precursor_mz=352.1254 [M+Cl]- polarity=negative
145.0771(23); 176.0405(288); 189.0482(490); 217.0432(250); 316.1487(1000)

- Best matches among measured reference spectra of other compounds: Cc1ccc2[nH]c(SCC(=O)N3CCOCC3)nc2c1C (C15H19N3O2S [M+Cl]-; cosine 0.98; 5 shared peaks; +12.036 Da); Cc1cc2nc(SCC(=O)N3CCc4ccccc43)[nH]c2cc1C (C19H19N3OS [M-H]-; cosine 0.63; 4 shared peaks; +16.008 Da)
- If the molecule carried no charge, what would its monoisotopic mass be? 317.1562
- Formula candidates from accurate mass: C17H23N3OS (-0.6 ppm), C14H21F2N3O3 (+2.8 ppm), C12H23F4N3S (+3.5 ppm), C18H24NO2P (+4.8 ppm); 15 CHNOPSFCl formulas within 5 ppm
- Determine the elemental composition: C17H23N3OS
- Which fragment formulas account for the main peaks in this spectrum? 316.1487 C17H22N3OS-
- Canonical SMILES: C1CCCN(C(=O)CSc2nc3cc(C)c(C)cc3[nH]2)CC1
- Identify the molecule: 2-(1-azepanyl)-2-oxoethyl 5,6-dimethyl-1H-benzimidazol-2-yl sulfide
- Instrument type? Orbitrap ID-X
- Collision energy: merged NCE 15/20/60
